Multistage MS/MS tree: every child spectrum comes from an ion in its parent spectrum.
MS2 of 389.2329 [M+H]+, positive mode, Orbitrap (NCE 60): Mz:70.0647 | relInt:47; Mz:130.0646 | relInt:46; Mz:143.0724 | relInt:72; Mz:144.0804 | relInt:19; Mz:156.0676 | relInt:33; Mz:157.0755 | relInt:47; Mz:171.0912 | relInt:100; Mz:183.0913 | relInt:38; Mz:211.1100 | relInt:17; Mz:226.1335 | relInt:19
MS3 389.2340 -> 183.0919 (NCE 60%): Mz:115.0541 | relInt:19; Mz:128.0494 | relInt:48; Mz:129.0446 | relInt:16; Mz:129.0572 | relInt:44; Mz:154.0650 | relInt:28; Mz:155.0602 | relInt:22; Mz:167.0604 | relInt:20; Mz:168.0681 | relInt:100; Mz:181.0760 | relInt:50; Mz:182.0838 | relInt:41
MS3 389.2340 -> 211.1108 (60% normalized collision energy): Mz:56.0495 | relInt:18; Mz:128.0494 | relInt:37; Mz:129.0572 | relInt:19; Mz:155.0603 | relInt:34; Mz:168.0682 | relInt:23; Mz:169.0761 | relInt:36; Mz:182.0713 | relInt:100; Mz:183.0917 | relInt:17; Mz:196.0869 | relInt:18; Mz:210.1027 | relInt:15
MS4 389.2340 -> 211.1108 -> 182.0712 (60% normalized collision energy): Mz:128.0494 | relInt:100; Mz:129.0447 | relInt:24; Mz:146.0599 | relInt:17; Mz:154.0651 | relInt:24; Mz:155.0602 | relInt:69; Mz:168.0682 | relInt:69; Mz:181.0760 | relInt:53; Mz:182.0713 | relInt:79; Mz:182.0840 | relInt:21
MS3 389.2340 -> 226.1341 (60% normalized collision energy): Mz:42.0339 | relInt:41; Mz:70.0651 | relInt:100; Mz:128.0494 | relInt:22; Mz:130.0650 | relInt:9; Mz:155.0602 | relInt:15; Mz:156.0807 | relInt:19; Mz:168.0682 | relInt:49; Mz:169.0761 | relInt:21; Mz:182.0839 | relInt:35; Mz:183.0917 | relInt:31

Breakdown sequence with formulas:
C24H29N4O+ -(C12H18N2O)-> C12H11N2+
C24H29N4O+ -(C10H13NO)-> C14H16N3+
1. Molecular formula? C24H28N4O
2. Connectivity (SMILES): c12ccccc1c(N1CCN(CC(=O)Nc3c(C)cc(C)cc3C)CC1)ccn2
